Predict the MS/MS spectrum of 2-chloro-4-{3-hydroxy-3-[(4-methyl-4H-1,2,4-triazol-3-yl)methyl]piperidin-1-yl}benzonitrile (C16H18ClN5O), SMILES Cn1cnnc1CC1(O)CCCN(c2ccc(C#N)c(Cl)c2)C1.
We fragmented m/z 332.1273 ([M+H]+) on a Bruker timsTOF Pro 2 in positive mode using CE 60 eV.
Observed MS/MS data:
77.0384=0.483
98.0717=0.616
103.0430=0.437
115.0548=0.518
129.0458=0.447
134.0719=0.651
142.0511=0.367
155.0606=0.616
165.0217=1.000
168.0696=0.309
177.0229=0.741
179.0604=0.398
181.0737=0.567
215.0387=0.973
216.0462=0.384
217.0523=0.728
250.1126=0.052
Ion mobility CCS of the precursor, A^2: 187.5
